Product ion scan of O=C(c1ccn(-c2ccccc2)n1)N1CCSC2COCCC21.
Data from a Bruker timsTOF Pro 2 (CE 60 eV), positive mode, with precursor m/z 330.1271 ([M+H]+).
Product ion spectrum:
Peak: 77.039 / 28 C6H5+, Peak: 89.039 / 133, Peak: 116.050 / 637, Peak: 142.053 / 388 C9H6N2+, Peak: 170.072 / 51 C10H8N3+, Peak: 171.056 / 999 C10H7N2O+
